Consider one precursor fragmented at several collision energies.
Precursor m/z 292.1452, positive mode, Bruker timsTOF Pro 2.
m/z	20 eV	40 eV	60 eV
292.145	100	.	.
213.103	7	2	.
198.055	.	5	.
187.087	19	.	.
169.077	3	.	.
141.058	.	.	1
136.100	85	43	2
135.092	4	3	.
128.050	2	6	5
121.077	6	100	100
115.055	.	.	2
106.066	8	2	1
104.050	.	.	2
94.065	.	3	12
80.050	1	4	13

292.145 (C18H18N3O+) is most intense at low collision energy but is overtaken by 121.077 (C7H9N2+) at high collision energy.
What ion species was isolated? [M+H]+
MS2 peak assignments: 187.087 C11H11N2O+, 136.100 C8H12N2+, 121.077 C7H9N2+, 94.065 C6H8N+, 80.050 C5H6N+
Which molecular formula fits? C18H17N3O
Enter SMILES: c1cc(C(C)N(C)C(=O)c2nccc3ccccc23)ccn1
